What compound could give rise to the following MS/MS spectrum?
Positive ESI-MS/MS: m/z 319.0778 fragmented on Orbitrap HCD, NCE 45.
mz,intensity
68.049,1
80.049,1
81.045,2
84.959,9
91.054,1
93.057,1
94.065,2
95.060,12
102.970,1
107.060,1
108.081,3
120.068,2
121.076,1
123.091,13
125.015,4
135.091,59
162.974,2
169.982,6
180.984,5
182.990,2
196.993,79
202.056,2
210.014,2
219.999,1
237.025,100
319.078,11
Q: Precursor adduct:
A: [M+H]+
Q: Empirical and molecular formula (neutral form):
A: C15H15ClN4S
Q: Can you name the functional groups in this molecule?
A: aniline nitrogen; benzene ring; pyrazole; thiazole; aryl chloride
Q: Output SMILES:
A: Cc1cnn(CC2CN(c3nc4c(Cl)cccc4s3)C2)c1
